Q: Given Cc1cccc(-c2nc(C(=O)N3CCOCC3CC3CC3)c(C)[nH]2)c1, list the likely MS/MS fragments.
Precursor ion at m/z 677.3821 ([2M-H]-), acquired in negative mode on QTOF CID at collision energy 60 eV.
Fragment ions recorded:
large (30-100%): 338.187 [C20H24N3O2-] | medium (5-30%): 171.093 [C11H11N2-] | small (0-5%): 170.086 [C11H10N2-],258.132,240.116 [C14H14N3O-]
CCS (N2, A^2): 262.8
